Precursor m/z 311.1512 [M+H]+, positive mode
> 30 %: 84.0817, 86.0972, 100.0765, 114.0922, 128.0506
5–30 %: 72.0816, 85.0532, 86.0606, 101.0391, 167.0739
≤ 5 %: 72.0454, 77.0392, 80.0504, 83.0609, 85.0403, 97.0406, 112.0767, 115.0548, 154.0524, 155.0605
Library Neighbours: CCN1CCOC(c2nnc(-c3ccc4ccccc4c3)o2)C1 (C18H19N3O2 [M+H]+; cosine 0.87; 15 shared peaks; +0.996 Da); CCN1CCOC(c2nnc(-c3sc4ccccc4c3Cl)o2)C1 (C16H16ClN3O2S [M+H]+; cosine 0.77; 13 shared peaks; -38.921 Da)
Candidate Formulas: C14H19FN4O3 (-0.6 ppm), C17H18N4O2 (+3.1 ppm), C12H24FN2O4P (-6.0 ppm); 32 CHNOPSFCl formulas within 10 ppm
Formula: C17H18N4O2
Precursor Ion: C17H19N4O2+
Fragments: 128.0506 C9H6N+; 114.0922 C6H12NO+; 100.0765 C5H10NO+; 86.0972 C5H12N+; 84.0817 C5H10N+
Diagnostic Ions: 100.0765 = methylene-morpholinium; 77.0392 = phenyl
Smiles: CCN1CCOC(c2nnc(-c3ccc4ccccc4n3)o2)C1
Instrument: Bruker timsTOF Pro 2
Collision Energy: 60 eV
Ccs: 179.0
